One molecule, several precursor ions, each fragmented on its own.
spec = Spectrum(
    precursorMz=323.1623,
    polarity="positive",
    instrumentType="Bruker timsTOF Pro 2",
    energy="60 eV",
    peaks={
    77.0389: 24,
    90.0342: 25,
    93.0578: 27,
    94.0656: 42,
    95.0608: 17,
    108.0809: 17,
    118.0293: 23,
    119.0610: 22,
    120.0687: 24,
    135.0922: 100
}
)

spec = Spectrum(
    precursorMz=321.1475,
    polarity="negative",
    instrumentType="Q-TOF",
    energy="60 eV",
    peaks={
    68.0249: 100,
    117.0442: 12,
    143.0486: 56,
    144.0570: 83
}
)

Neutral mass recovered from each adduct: 322.1550 from 323.1623 as [M+H]+, 322.1548 from 321.1475 as [M-H]-.
Which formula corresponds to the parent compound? C17H18N6O. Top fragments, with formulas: from the [M+H]+ precursor, 135.0922 C8H11N2+, 94.0656 C6H8N+, 93.0578 C6H7N+, 90.0342 C6H4N+, 77.0389 C6H5+. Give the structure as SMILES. c1cc(C(=O)NC2CCCc3c2cnn3C)ccc1-n1cncn1.
